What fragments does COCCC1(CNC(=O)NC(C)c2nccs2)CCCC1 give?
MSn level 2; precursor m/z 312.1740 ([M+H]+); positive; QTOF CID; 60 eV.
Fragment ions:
mz,intensity,formula
81.0708,2,C6H9+
86.0066,12,C3H4NS+
109.1020,4,C8H13+
112.0222,100,C5H6NS+
